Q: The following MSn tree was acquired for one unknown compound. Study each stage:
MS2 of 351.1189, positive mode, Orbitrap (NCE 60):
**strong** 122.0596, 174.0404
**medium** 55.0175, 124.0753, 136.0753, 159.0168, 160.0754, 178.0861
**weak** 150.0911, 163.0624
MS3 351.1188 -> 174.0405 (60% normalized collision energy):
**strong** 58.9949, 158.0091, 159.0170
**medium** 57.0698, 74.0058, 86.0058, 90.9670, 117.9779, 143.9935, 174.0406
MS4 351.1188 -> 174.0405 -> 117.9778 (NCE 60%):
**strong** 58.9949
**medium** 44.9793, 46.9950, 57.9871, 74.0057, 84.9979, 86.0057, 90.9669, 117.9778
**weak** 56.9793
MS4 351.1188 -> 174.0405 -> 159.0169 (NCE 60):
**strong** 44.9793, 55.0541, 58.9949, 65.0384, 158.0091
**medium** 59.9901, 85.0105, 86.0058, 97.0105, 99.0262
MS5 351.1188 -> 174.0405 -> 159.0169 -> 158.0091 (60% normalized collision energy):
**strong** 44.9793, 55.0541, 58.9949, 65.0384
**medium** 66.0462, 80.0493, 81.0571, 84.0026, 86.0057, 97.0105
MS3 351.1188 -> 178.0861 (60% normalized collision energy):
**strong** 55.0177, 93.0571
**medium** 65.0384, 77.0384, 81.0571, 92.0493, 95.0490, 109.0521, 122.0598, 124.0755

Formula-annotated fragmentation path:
C17H23N2O2S2+ -(C10H11NO2)-> C7H12NS2+ -(C4H8)-> C3H4NS2+
C17H23N2O2S2+ -(C10H11NO2)-> C7H12NS2+ -(CH3)-> C6H9NS2+ -(H)-> C6H8NS2+
C17H23N2O2S2+ -(C7H11NS2)-> C10H12NO2+
The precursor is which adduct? [M+H]+. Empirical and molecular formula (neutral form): C17H22N2O2S2. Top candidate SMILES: CC(C)(C)c1csc(SCCC(=O)Nc2ccc(OC)cc2)n1.
